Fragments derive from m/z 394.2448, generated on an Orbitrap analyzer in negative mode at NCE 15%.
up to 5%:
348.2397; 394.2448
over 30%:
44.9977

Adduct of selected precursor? [M+HCOO]-. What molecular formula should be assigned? C18H31N5O2. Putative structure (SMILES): C(CC1C(C)Nc2ccnn2C1C)C(=O)NCC(C)N1CCOCC1.
